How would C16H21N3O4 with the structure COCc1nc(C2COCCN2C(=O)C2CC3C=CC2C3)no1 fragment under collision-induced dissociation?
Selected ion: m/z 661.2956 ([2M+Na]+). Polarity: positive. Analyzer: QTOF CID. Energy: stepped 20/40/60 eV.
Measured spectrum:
strong (>30%): 276.095 [C11H15N3NaO4+] 342.143 [C16H21N3NaO4+]
weak (<5%): 135.095 262.096 [C14H13N3NaO+]
